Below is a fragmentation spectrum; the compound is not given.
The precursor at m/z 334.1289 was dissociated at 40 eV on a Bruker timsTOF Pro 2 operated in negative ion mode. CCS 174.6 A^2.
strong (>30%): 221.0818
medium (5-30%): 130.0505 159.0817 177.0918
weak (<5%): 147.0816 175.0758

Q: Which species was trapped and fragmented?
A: [M-H]-
Q: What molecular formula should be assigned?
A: C17H21NO6
Q: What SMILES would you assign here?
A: O=C(O)C1COCCN1C(=O)CCc1ccc2c(c1)OCCCO2
